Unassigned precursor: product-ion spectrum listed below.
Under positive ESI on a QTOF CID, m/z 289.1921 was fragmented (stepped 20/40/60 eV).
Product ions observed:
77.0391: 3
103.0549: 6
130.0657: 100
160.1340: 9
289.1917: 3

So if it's [M+H]+, the molecule itself is 289.1921 - 1.0073 = 288.1848 Da.
Tolerance 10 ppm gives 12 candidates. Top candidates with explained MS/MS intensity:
C14H25FN2O3 -0.3 ppm, 8%
C17H24N2O2 +3.6 ppm, 100%
C7H22F2N8O2 +5.0 ppm, 8%
C10H21FN8O +9.0 ppm, 11%
Assigned: C17H24N2O2; ppm error +3.6; rings + double bonds 7.
Fragment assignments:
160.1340 C8H18NO2+, loss of C9H7N
130.0657 C9H8N+, loss of C8H17NO2
77.0391 C6H5+, loss of C11H20N2O2; phenyl
The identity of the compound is CN(Cc1ccc2cc[nH]c2c1)CC(O)C1(O)CCCC1, formula C17H24N2O2.
